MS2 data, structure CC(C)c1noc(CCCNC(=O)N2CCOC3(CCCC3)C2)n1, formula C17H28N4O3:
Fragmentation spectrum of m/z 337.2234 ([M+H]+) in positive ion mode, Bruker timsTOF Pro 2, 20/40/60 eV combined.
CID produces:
STRONG:
142.123	196.109	337.224
MEDIUM:
81.070	168.102	79.055	99.081
Ion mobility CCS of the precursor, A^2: 185.1
